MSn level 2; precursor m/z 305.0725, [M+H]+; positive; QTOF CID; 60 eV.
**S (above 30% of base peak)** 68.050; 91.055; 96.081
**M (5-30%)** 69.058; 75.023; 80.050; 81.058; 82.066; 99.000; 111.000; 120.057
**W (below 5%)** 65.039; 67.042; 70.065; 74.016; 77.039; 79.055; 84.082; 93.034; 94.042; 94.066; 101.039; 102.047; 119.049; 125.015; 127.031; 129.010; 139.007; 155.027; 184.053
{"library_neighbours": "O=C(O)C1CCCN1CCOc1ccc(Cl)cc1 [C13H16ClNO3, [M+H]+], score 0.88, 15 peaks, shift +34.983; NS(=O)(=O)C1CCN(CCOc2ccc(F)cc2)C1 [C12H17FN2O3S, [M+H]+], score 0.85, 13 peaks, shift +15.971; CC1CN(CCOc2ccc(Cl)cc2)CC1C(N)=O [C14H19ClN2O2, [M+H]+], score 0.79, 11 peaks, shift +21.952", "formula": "C12H17ClN2O3S", "fragments": "111.000 C6H4Cl+, 96.081 C6H10N+, 91.055 C7H7+, 82.066 C5H8N+, 81.058 C5H7N+, 75.023 C6H3+, 69.058 C4H7N+, 68.050 C4H6N+", "smiles": "NS(=O)(=O)C1CCN(CCOc2ccccc2Cl)C1"}
